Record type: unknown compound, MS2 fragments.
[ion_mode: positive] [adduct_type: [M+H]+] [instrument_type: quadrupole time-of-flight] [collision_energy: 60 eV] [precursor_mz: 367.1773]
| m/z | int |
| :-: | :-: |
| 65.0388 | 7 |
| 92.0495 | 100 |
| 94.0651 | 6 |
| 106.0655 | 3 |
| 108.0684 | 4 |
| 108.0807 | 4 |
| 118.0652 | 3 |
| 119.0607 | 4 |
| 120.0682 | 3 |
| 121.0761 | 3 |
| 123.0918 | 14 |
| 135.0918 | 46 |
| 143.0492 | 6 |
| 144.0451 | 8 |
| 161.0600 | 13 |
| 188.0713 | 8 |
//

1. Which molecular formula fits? C20H22N4O3
2. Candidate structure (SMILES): Cc1ccc2c(c1)C(=O)N(C(C)C(=O)NCc1cccnc1N(C)C)C2=O
